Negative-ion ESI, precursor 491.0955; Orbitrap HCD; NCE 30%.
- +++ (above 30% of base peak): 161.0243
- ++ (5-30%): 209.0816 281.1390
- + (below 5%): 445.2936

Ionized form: [M+Cl]-. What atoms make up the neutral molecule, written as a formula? C20H24O12. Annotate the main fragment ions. 209.0816 C11H13O4-; 161.0243 C9H5O3-. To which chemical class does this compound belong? Phenylpropanoids and polyketides > Coumarins and derivatives > Coumarin glycosides. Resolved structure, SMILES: O=c1ccc2ccc(OC3OC(COC4OCC(O)C(O)C4O)C(O)C(O)C3O)cc2o1.
